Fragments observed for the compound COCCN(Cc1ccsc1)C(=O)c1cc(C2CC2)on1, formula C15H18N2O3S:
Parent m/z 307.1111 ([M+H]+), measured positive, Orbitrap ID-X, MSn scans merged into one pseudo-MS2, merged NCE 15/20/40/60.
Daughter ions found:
major [>30%]: [44.9794,97.0104 [C5H5S+]]
moderate [5-30%]: [53.0385]
minor [<5%]: [51.0229,68.9792,74.0598 [C3H8NO+],102.0546 [C4H8NO2+],307.1107 [C15H19N2O3S+]]
